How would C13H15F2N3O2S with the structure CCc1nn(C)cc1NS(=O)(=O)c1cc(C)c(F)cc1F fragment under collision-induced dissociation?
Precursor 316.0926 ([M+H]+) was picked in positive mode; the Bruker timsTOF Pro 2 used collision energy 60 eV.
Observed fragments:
69.0447 [0.44]
70.0526 [0.26]
80.0496 [0.21]
82.0527 [0.07]
83.0605 [0.22]
84.0683 [0.49]
93.0457 [0.26]
97.0775 [0.04]
107.0611 [0.24]
109.0637 [0.31]
110.0722 [0.72]
124.0877 [1.00]
CCS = 171.0
